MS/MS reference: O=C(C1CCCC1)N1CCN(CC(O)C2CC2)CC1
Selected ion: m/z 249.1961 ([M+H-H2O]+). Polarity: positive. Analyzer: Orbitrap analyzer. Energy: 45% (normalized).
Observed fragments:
41.0384 4 C3H5+
56.0492 3 C3H6N+
69.0695 100 C5H9+
70.0646 4 C4H8N+
71.0599 3
97.0646 4 C6H9O+
99.0914 4 C5H11N2+
110.0961 7 C7H12N+
153.1384 60 C9H17N2+
166.1225 17 C10H16NO+
249.1969 7 C15H25N2O+
